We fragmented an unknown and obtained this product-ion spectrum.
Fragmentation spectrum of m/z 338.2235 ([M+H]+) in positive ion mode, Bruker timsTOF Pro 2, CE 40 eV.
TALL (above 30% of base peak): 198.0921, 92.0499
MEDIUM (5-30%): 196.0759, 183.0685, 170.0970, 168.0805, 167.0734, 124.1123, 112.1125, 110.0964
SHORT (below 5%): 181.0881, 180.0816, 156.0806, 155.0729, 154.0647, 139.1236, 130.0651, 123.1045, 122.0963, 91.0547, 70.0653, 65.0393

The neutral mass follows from [M+H]+ as 338.2235 - 1.0073 = 337.2162 Da.
Got 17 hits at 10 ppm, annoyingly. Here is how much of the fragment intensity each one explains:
C21H27N3O +2.4 ppm, 100%
C11H25F2N9O +3.6 ppm, 53%
C14H24FN9 +7.0 ppm, 66%
We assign C21H27N3O, which fits the MS/MS peaks best (+2.4 ppm; RDBE = 10).
Working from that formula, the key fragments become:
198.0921 C13H12NO+, loss of C8H16N2
196.0759 C13H10NO+, loss of C8H18N2
183.0685 C12H9NO+, loss of C9H19N2
170.0970 C12H12N+, loss of C9H16N2O
167.0734 C12H9N+, loss of C9H19N2O
124.1123 C8H14N+, loss of C13H14N2O
112.1125 C7H14N+, loss of C14H14N2O
110.0964 C7H12N+, loss of C14H16N2O
92.0499 C6H6N+, loss of C15H22N2O
Hence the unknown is c1cncc(COc2ccccc2CNCC2CCN(C3CC3)C2)c1, corresponding to C21H27N3O.
